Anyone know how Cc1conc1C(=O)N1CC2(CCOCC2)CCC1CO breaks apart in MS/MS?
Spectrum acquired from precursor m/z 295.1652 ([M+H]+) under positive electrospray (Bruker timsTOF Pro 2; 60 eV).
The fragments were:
68.0507:87 77.0396:800 79.0546:532 80.0469:67 81.0713:179 82.0653:104 91.0552:849 93.0705:93 94.0678:121 103.0540:280 105.0696:167 106.0647:83 108.0818:102 110.0246:999 115.0546:85 119.0594:70 134.0590:103 148.1110:103 176.0934:84
Collision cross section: 165.8
